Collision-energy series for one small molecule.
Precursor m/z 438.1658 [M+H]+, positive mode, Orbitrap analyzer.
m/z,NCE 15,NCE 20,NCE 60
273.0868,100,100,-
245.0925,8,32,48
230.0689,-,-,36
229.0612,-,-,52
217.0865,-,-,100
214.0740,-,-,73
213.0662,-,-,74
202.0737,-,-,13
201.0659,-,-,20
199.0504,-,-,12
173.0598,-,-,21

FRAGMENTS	273.0868 C14H13N2O4+, 245.0925 C13H13N2O3+, 230.0689 C12H10N2O3+, 229.0612 C12H9N2O3+, 214.0740 C12H10N2O2+, 213.0662 C12H9N2O2+, 202.0737 C11H10N2O2+, 201.0659 C11H9N2O2+
FORMULA	C23H23N3O6
SMILES	COc1ccc(-c2ccc(=O)n(CC(=O)NC(Cc3ccccc3)C(=O)O)n2)cc1OC
